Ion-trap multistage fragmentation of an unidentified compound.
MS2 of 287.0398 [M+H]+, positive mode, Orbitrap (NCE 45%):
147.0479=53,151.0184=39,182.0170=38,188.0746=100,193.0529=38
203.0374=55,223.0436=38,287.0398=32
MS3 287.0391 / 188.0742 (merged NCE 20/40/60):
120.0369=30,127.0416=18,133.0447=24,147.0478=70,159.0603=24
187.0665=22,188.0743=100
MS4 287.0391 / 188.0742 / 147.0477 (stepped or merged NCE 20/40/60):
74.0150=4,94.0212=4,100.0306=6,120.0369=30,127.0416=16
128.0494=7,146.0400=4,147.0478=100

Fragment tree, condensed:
C12H10ClF2N2O2+, minus CHClFO2 gives C11H9FN2+, minus C2H3N gives C9H6FN+
1. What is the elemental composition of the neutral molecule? C12H9ClF2N2O2
2. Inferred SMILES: Cc1nn(-c2ccccc2Cl)c(C(F)F)c1C(=O)O
